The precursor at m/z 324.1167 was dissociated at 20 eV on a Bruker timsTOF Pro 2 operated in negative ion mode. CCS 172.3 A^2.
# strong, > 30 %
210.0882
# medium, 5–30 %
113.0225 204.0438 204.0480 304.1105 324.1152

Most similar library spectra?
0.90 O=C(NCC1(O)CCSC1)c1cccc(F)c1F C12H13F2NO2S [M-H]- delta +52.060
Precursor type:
[M-H]-
What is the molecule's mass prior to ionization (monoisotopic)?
325.1238
Predicted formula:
C15H17F2N3O3
Total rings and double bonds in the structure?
8
functional_groups:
amide, lactam, benzene ring, piperazine, aryl fluoride
Structural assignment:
C(CCNC(=O)c1ccc(F)cc1F)C(=O)N1CCNC(=O)C1
